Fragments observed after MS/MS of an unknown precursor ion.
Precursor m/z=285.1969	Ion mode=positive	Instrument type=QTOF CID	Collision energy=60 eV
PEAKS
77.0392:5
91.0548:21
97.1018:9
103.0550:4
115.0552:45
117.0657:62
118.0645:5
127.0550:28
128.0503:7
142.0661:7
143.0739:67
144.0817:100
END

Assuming [M+H]+, what neutral mass results? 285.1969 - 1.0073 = 284.1896 Da.
10 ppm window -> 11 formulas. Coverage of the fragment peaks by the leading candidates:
C18H24N2O +2.7 ppm, 81%
C16H29O2P -3.1 ppm, 10%
C8H22F2N8O +4.1 ppm, 40%
C11H21FN8 +8.1 ppm, 30%
C18H24N2O explains the most fragment signal, so it is taken as the formula (+2.7 ppm, 8 rings plus double bonds).
Product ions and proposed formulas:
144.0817 C10H10N+, loss of C8H15NO
143.0739 C10H9N+, loss of C8H16NO
142.0661 C10H8N+, loss of C8H17NO
127.0550 C10H7+, loss of C8H18N2O
115.0552 C9H7+, loss of C9H18N2O
97.1018 C7H13+, loss of C11H12N2O
91.0548 C7H7+, loss of C11H18N2O
Fragment-to-structure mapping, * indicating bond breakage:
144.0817 *CCc1c[nH]c2ccccc12
143.0739 *CCc1c[nH]c2ccccc12
142.0661 *CCc1c[nH]c2ccccc12
97.1018 *C1(CC)CCCC1
The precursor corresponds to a C18H24N2O species with structure C1CCCC1(CC)C(=O)NCCc1c[nH]c2ccccc12.
